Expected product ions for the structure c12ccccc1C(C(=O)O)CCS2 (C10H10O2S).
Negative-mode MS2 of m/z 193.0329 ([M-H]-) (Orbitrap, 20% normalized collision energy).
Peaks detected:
135.0271 9 C8H7S-
147.0272 6 C9H7S-
149.0427 100 C9H9S-
163.0220 20 C9H7OS-
